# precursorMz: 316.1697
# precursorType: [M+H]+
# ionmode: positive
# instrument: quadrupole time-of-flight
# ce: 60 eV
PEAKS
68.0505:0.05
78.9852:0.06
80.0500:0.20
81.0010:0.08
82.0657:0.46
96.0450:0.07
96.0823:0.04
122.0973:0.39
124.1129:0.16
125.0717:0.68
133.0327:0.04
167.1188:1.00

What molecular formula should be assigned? C14H25N3O3S
Proposed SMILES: CS(=O)(=O)C1CCN(C(=O)NCC2CCN(C3CC3)C2)C1
